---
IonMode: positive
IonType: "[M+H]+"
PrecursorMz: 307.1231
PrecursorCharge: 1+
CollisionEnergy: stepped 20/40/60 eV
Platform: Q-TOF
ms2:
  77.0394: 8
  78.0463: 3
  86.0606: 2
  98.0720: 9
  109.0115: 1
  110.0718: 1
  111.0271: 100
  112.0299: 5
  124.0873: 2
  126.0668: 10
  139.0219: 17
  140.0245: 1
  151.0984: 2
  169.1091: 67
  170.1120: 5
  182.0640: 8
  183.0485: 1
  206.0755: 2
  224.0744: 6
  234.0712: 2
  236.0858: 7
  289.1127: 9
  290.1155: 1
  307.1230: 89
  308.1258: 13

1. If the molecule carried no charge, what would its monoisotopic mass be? 306.1150
2. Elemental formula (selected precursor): C14H19N4O2S+
3. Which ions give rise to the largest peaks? 289.1127 C14H17N4OS+, 224.0744 C11H14NO2S+, 182.0640 C9H12NOS+, 169.1091 C7H13N4O+, 139.0219 C7H7OS+, 126.0668 C5H8N3O+, 111.0271 C6H7S+, 98.0720 C4H8N3+
4. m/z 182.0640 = C9H12NOS+
5. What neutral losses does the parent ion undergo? H2O (water) to 289.1127
6. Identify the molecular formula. C14H18N4O2S
7. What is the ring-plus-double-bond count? 8
8. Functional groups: amide, morpholine, thiophene
9. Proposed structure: C1C(c2nc(C)n[nH]2)OCCN1C(=O)C(C)c1cccs1
